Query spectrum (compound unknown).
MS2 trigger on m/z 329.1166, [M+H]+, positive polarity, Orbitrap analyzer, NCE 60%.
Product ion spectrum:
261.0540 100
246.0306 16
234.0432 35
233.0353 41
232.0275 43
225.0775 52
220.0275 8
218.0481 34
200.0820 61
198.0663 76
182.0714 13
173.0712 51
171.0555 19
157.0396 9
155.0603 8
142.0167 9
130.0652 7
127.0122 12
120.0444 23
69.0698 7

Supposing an [M+H]+ ion, M works out to 329.1166 - 1.0073 = 328.1093 Da.
35 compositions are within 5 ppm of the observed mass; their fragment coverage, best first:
C17H17ClN4O +0.7 ppm, 98%
C16H17N4O2P +1.3 ppm, 89%
C15H13FN6O2 +2.8 ppm, 81%
C8H18F5N4O2P +1.7 ppm, 77%
Since C17H17ClN4O explains more fragment intensity than any rival, it was chosen (+0.7 ppm, RDBE 11).
Breaking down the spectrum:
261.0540 C12H10ClN4O+, loss of C5H8
233.0353 C11H8ClN3O+, loss of C6H10N
232.0275 C11H7ClN3O+, loss of C6H11N
225.0775 C12H9N4O+, loss of C5H9Cl
200.0820 C11H10N3O+, loss of C6H8ClN
198.0663 C11H8N3O+, loss of C6H10ClN
173.0712 C10H9N2O+, loss of C7H9ClN2
Observed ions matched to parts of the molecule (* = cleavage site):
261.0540 *N1c2ccccc2C(=O)N(C)c2cnc(Cl)nc21
225.0775 *c1ncc2c(n1)N(*)c1ccccc1C(=O)N2C
Output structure CN1C(=O)c2ccccc2N(C2CCCC2)c2nc(Cl)ncc21, formula C17H17ClN4O.
